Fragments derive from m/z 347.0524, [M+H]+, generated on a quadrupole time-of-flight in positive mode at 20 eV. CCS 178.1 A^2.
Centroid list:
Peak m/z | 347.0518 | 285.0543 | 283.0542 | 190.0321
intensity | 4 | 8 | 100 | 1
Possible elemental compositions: C16H14N2O3S2 (+1.6 ppm), C16H17ClF2S2 (+6.6 ppm), C18H12F2O3S (-6.9 ppm), C9H14F3N4O3PS (-7.3 ppm); 132 CHNOPSFCl formulas within 10 ppm. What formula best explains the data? C16H14N2O3S2. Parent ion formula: C16H15N2O3S2+. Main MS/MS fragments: 283.0542 C15H11N2O2S+. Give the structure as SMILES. CS(=O)Cc1cccc(NC(=O)c2csc(-c3ccoc3)n2)c1.
